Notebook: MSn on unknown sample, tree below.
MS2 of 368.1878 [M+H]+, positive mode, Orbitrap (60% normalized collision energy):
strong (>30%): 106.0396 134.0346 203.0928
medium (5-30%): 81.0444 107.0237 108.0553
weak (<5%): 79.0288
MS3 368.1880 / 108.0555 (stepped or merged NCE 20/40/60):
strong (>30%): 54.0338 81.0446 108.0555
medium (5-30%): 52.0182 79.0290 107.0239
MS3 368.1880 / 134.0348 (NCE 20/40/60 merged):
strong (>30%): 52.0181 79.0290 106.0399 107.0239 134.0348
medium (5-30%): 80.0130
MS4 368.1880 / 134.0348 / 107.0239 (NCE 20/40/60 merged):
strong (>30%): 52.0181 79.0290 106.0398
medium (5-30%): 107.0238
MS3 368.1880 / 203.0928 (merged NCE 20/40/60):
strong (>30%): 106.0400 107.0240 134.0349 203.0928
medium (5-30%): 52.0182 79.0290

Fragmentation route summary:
C20H23FN5O+, minus C10H12FN gives C10H11N4O+
formula	C20H22FN5O
smiles	CC(C)c1nnc2ccc(NC(=O)NC3CC(c4cccc(F)c4)C3)cn12
name	1-[3-(propan-2-yl)-[1,2,4]triazolo[4,3-a]pyridin-6-yl]-3-[(1r,3r)-3-(3-fluorophenyl)cyclobutyl]urea
